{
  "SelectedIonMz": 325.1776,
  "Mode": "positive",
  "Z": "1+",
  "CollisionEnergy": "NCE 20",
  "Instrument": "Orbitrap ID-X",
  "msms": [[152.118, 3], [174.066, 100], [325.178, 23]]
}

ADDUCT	[M+H]+
NEUTRAL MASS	324.1699
FORMULA	C17H20N6O
FRAGMENTS	174.066 C9H8N3O+
SMILES	Cc1cc(NC(=O)N2CCCC(c3cn[nH]c3)C2)cn2ccnc12
